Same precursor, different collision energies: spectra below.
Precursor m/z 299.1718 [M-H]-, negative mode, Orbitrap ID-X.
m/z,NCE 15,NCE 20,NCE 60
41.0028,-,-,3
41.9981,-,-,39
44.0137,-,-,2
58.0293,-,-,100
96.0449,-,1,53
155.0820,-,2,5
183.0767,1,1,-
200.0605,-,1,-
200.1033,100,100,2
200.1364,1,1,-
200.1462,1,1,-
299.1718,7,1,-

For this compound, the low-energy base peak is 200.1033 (C8H14N3O3-) and the high-energy base peak is 58.0293 (C2H4NO-).
{"fragments": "200.1033 C8H14N3O3-, 96.0449 C5H6NO-, 58.0293 C2H4NO-, 41.9981 CNO-", "formula": "C13H24N4O4", "smiles": "O=C(N)C1(O)CCCN(CC(=O)NC(=O)NCCCC)C1"}
